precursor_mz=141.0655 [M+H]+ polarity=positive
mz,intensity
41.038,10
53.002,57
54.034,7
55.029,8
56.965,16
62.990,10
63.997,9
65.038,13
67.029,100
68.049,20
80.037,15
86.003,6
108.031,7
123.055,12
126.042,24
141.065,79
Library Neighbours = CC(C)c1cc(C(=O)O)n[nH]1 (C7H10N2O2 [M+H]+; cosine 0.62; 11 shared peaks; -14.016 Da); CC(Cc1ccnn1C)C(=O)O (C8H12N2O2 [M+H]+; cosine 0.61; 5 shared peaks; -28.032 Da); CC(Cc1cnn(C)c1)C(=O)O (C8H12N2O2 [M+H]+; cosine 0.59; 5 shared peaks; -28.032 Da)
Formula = C6H8N2O2
Fragments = 126.042 C5H6N2O2+; 123.055 C6H7N2O+; 108.031 C5H4N2O+; 80.037 C4H4N2+; 67.029 C3H3N2+
Name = 5-ethyl-1H-pyrazole-3-carboxylic Acid
Smiles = CCc1cc(C(=O)O)n[nH]1
Instrument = Orbitrap ID-X
Collision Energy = NCE 60%
